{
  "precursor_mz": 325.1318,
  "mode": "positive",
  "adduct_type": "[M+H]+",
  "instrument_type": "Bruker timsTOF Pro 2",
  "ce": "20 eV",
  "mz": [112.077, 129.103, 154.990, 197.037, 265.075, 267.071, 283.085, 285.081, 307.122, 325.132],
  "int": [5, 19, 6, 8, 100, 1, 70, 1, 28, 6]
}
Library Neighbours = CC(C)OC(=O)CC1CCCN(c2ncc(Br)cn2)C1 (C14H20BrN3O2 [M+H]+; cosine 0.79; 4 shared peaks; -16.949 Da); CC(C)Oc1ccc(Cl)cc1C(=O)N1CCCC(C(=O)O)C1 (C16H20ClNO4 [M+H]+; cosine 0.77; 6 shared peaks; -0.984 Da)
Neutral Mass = 324.1241
Candidate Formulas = C16H21ClN2O3 (+1.4 ppm), C8H19F3N4O6 (-3.5 ppm), C16H21ClF4 (-7.0 ppm); 49 CHNOPSFCl formulas within 10 ppm
Formula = C16H21ClN2O3
Fragments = 307.122 C16H20ClN2O2+; 283.085 C13H16ClN2O3+; 265.075 C13H14ClN2O2+; 197.037 C10H10ClO2+; 154.990 C7H4ClO2+; 129.103 C6H13N2O+; 112.077 C6H10NO+
Smiles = CC(C)Oc1ccc(Cl)cc1C(=O)NCC1CCCC(=O)N1
